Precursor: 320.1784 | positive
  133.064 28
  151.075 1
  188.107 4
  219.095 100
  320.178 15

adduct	[M+H]+
candidate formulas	C17H25N3OS (-2.2 ppm), C19H26ClNO (+2.6 ppm), C18H26NO2P (+3.2 ppm), C9H24ClF2N7O (+3.9 ppm); 12 CHNOPSFCl formulas within 5 ppm
formula	C17H25N3OS
precursor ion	C17H26N3OS+
fragments	219.095 C12H15N2S+
rdbe	7
name	N-pentanoyl-N'-[2-(1-piperidinyl)phenyl]thiourea
smiles	CCCCC(=O)NC(=S)Nc1ccccc1N1CCCCC1
instrument	Orbitrap ID-X
collision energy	NCE 20%
